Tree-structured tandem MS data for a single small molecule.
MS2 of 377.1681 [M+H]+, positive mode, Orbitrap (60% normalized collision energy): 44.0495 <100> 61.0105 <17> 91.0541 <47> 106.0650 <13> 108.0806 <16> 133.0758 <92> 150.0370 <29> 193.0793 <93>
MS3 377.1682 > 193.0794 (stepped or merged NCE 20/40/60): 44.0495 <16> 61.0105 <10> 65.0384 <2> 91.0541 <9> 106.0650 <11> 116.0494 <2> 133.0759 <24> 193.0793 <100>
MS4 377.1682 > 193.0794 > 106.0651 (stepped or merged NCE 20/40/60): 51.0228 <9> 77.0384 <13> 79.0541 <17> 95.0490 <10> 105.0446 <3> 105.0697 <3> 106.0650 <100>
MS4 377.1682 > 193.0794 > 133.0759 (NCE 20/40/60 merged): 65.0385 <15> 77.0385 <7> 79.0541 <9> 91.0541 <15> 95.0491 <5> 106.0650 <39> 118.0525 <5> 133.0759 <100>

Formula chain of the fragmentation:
C23H25N2OS+ -(C13H12O)-> C10H13N2S+ -(C3H5NS)-> C7H8N+
C23H25N2OS+ -(C13H12O)-> C10H13N2S+ -(C2H4S)-> C8H9N2+
1. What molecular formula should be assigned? C23H24N2OS
2. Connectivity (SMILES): Cc1ccccc1NC(S)=NCCOc1ccccc1Cc1ccccc1
